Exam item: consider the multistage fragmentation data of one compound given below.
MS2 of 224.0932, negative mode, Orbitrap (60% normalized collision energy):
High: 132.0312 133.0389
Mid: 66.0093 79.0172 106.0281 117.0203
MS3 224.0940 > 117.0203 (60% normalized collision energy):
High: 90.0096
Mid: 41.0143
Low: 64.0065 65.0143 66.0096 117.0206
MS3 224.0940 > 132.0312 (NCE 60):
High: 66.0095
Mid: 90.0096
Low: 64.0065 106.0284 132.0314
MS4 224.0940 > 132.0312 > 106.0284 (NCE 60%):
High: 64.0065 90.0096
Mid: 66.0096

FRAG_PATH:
C12H10N5- -(C7H9N)-> C5HN4-
C12H10N5- -(C7H8)-> C5H2N5- -(CN)-> C4H2N4-
{"adduct": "[M-H]-", "formula": "C12H11N5", "smiles": "c1ccc(CNc2ncnc3nc[nH]c23)cc1", "name": "6-Benzylaminopurine"}
